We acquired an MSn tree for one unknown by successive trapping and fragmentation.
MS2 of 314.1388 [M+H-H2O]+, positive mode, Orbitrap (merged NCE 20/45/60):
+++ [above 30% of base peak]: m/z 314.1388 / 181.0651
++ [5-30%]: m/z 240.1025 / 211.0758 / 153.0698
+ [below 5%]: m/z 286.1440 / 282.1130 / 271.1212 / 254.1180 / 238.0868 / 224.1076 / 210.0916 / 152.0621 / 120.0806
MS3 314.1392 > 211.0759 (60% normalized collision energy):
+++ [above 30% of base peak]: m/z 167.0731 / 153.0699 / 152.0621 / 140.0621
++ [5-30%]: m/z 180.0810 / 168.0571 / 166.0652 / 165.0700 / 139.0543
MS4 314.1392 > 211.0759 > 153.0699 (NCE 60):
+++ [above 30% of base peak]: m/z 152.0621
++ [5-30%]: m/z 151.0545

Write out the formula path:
C18H20NO4+ -(C4H9NO2)-> C14H11O2+ -(C2H2O2)-> C12H9+
From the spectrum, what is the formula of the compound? C18H21NO5
Compound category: Amaryllidaceae alkaloids / Tazettine-type amaryllidaceae alkaloids
Please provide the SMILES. COC1C=CC23c4cc5c(cc4COC2(O)CN(C)C3C1)OCO5
Library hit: Tazettine
Taxa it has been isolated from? Lycoris radiata, Hippeastrum puniceum, Narcissus tazetta, Ungernia vvedenskyi and others
